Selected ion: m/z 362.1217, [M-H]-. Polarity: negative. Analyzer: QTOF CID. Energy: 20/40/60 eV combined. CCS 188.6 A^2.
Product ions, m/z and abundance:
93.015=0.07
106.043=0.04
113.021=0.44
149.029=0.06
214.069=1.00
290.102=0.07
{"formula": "C19H19F2NO4", "groups": "carboxylic acid, amide, methoxy, benzene ring, aryl fluoride", "smiles": "COc1ccc(CC(=O)N(CCC(=O)O)Cc2cccc(F)c2F)cc1"}
